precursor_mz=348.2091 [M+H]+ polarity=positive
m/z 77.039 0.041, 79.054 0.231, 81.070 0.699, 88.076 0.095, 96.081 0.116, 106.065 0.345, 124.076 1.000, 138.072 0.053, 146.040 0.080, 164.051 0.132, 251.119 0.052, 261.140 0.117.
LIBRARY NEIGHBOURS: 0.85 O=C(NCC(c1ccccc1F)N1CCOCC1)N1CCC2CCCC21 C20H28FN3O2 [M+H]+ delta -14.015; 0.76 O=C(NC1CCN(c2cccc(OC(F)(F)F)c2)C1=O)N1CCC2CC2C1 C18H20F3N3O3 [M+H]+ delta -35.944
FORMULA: C19H26FN3O2
NEUTRAL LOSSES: C4H9NO (morpholine) to 261.140
GROUPS: tertiary amine; urea; benzene ring; piperidine; morpholine; aryl fluoride
NAME: N-[2-(2-fluorophenyl)-2-(morpholin-4-yl)ethyl]-3-azabicyclo[4.1.0]heptane-3-carboxamide
SMILES: O=C(NCC(c1ccccc1F)N1CCOCC1)N1CCC2CC2C1
INSTRUMENT: Bruker timsTOF Pro 2
COLLISION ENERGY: 40 eV
CCS: 182.8
